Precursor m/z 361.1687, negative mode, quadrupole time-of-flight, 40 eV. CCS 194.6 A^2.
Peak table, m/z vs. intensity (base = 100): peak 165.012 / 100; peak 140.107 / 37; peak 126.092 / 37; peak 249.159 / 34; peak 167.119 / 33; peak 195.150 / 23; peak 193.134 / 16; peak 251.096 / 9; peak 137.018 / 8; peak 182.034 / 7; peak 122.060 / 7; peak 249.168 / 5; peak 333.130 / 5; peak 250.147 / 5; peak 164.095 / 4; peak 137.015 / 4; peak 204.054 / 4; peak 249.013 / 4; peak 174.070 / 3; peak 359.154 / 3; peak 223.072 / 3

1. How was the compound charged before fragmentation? [M-H]-
2. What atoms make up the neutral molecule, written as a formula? C20H27ClN2O2
3. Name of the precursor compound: 3-(2-chlorophenyl)-N-(1-cyclohexanecarbonylpyrrolidin-3-yl)propanamide
4. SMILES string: C1CC(NC(=O)CCc2ccccc2Cl)CN1C(=O)C1CCCCC1
